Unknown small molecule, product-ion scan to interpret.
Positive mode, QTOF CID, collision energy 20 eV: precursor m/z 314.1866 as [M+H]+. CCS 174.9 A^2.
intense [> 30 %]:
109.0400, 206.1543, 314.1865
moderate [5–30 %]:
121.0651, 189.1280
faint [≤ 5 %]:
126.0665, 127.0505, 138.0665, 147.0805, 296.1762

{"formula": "C18H23N3O2", "smiles": "n1c(C(=O)N2CCCCCC2c2ccc(OC)cc2)c[nH]c1C"}
